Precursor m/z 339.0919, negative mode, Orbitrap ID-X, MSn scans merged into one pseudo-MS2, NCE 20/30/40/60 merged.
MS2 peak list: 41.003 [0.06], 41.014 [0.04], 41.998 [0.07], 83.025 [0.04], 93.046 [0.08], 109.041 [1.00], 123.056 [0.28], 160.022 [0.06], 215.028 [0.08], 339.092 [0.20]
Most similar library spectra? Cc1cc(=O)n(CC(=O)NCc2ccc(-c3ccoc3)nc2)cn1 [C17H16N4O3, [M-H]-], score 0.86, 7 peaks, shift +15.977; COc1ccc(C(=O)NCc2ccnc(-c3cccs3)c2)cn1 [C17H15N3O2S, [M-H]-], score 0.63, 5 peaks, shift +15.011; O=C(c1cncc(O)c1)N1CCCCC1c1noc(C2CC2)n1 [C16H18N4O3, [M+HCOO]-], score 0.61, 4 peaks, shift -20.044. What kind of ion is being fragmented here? [M-H]-. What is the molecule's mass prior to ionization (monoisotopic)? 340.0994. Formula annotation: C17H16N4O2S. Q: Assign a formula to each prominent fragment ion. 215.028 C11H7N2OS-; 123.056 C6H7N2O-; 109.041 C5H5N2O-. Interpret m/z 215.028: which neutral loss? C6H8N2O. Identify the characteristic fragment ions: 41.998 = cyanate. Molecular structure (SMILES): Cc1cc(=O)n(CC(=O)NCc2cccnc2-c2cccs2)cn1.
